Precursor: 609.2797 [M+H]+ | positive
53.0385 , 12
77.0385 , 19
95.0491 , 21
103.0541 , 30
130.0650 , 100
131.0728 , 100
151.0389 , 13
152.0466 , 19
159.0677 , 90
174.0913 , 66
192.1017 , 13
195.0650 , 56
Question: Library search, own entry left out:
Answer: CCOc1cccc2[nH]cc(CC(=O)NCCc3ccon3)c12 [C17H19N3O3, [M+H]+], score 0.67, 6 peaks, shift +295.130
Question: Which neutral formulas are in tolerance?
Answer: C19H42F6N8O3S2 (-0.2 ppm), C33H40N2O9 (-1.6 ppm), C39H38F2O4 (-2.3 ppm), C30H41FN2O10 (-3.5 ppm), C40H34F2N4 (-4.5 ppm); 280 CHNOPSFCl formulas within 5 ppm
Question: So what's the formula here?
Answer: C33H40N2O9
Question: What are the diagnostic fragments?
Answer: 130.0650 = indolylmethyl (quinolinium), 77.0385 = phenyl
Question: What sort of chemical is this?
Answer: Yohimbine alkaloids
Question: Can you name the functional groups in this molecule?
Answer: ester, methoxy, tertiary amine, benzene ring, indole, piperidine
Question: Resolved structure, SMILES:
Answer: COC(=O)C1C2CC3c4[nH]c5cc(OC)ccc5c4CCN3CC2CC(OC(=O)c2cc(OC)c(OC)c(OC)c2)C1OC
Question: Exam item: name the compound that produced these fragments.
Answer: reserpine
Question: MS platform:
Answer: Orbitrap ID-X, MSn scans merged into one pseudo-MS2
Question: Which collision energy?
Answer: stepped or merged NCE 20/40/45/60
